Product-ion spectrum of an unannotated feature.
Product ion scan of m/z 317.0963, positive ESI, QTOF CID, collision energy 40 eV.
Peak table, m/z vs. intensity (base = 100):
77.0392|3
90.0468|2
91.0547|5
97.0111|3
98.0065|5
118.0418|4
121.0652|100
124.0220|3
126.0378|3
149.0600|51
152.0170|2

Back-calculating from [M+H]+, 317.0963 - 1.0073 yields a neutral mass of 316.0890 Da.
64 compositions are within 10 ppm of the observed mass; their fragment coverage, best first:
C9H16N8OS2 +0.6 ppm, 100%
C13H17FN2O4S -0.9 ppm, 100%
C16H16N2O3S +2.7 ppm, 100%
C11H17ClN6OS +5.4 ppm, 100%
Coverage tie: C16H16N2O3S and C9H16N8OS2. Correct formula C16H16N2O3S, mass error +2.7 ppm, RDBE 10.
Product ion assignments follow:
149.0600 C9H9O2+, loss of C7H8N2OS
121.0652 C8H9O+, loss of C8H8N2O2S
118.0418 C8H6O+, loss of C8H11N2O2S
98.0065 C4H4NS+, loss of C12H13NO3
91.0547 C7H7+, loss of C9H10N2O3S; benzyl/tropylium
Matched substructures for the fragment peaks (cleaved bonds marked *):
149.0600 *Cc1ccc(C(=O)OC)cc1
121.0652 *Cc1ccc(C(*)=O)cc1
118.0418 *Cc1ccc(C(*)=O)cc1
91.0547 *Cc1ccc(*)cc1
Which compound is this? methyl 4-{[(4-cyclopropyl-1,3-thiazol-5-yl)formamido]methyl}benzoate, C16H16N2O3S, SMILES COC(=O)c1ccc(CNC(=O)c2scnc2C2CC2)cc1.
